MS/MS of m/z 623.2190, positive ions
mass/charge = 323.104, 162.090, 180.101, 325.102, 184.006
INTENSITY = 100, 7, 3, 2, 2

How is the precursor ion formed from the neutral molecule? [2M+Na]+
Best-fit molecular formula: C13H20N2O4S
Q: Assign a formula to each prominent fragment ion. 162.090 C8H13NNaO+
Can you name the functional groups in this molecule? carboxylic acid, amide, lactam, thioether, piperidine
Annotation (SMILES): C1CCN(C(=O)CN2CSCC2=O)C(CCC(=O)O)C1
MS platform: Bruker timsTOF Pro 2
Collision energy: 60 eV
Collision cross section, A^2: 231.5
